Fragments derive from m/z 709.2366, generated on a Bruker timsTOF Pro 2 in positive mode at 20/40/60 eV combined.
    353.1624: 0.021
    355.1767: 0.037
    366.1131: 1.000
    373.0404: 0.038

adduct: [2M+Na]+
formula: C16H19F2NO5
smiles: O=C(NCC(C(=O)O)C1CCOCC1)c1c(F)ccc(OC)c1F
name: 3-[(2,6-difluoro-3-methoxyphenyl)formamido]-2-(oxan-4-yl)propanoic acid
